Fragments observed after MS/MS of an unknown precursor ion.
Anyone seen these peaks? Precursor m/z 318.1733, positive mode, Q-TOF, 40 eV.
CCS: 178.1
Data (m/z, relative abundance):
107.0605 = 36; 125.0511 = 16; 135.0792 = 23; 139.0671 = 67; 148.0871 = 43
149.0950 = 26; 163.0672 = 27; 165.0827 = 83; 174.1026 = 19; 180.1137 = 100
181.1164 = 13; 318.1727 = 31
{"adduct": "[M+H]+", "formula": "C16H20FN5O", "smiles": "COCc1nc(C)cc(N2CCN(c3ncccc3F)CC2)n1", "name": "4-[4-(3-fluoropyridin-2-yl)piperazin-1-yl]-2-(methoxymethyl)-6-methylpyrimidine"}
